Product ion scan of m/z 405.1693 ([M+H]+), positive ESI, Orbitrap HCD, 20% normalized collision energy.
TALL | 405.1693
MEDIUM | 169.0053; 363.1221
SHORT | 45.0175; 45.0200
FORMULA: C20H25ClN4O3
SMILES: CCCOc1cc(N2CCN(C(=O)c3cc(Cl)ccc3OC)CC2)nc(C)n1
